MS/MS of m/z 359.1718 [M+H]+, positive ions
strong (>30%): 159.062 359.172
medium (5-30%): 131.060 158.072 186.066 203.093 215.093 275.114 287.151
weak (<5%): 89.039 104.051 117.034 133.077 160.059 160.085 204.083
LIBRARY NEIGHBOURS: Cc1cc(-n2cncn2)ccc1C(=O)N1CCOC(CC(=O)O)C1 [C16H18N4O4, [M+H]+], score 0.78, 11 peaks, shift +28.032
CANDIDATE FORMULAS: C18H22N4O4 (+1.2 ppm), C13H25F3N4O2S (-1.4 ppm), C14H26F3N2O3P (+3.4 ppm), C15H23F5N2O2 (-9.6 ppm), C14H32ClN2O2PS (+9.7 ppm); 67 CHNOPSFCl formulas within 10 ppm
FORMULA: C18H22N4O4
PRECURSOR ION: C18H23N4O4+
SMILES: Cc1cc(-n2cncn2)ccc1C(=O)N(CCC(=O)O)C1CCOCC1
NAME: 3-{1-[2-methyl-4-(1H-1,2,4-triazol-1-yl)phenyl]-N-(oxan-4-yl)formamido}propanoic acid
INSTRUMENT: Bruker timsTOF Pro 2
COLLISION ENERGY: 20/40/60 eV combined
CCS: 196.2
